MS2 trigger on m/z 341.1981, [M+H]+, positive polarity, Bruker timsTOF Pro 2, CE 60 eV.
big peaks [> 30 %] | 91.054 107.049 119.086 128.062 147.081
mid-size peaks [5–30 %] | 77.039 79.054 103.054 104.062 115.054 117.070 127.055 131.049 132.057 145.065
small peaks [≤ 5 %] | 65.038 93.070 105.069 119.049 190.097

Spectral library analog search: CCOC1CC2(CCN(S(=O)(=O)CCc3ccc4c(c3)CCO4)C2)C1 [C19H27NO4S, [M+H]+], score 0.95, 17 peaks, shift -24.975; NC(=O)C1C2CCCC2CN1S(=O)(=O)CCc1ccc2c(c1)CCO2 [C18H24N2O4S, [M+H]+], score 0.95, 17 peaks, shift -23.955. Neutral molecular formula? C19H24N4O2. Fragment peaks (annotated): 147.081 C10H11O+; 128.062 C10H8+; 119.086 C9H11+; 107.049 C7H7O+; 91.054 C7H7+. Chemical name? 3-{1-[2-(2,3-dihydro-1-benzofuran-5-yl)ethyl]piperidin-3-yl}-1H-pyrazole-5-carboxamide. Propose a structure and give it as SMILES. NC(=O)c1cc(C2CCCN(CCc3ccc4c(c3)CCO4)C2)n[nH]1.
